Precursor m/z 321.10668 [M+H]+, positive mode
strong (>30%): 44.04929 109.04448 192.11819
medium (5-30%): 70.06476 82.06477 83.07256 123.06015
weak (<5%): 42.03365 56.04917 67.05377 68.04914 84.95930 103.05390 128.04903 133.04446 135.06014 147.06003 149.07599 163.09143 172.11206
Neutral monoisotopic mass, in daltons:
320.0995
Which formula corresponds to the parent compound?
C16H17FN2O2S
Which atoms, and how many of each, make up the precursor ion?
C16H18FN2O2S+
Identify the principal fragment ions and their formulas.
192.11819 C12H15FN+; 149.07599 C10H10F+; 123.06015 C8H8F+; 109.04448 C7H6F+; 83.07256 C5H9N+; 82.06477 C5H8N+; 70.06476 C4H8N+; 44.04929 C2H6N+
SMILES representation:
c1(C(=O)O)csc(CN2CCCC2Cc2ccc(F)cc2)n1
Which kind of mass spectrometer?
Orbitrap ID-X
CE:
NCE 60
